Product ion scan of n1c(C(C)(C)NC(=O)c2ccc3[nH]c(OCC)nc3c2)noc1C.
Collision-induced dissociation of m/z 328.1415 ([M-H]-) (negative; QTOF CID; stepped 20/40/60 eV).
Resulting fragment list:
83.0252 (52, C3H3N2O-), 131.0251 (8, C7H3N2O-), 132.0332 (14), 133.0410 (20, C7H5N2O-), 159.0200 (3, C8H3N2O2-), 173.0714 (3, C10H9N2O-), 215.0705 (29), 216.0783 (66, C11H10N3O2-), 244.1095 (100, C13H14N3O2-), 300.1104 (4, C14H14N5O3-), 328.1419 (82, C16H18N5O3-)
CCS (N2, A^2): 190.0
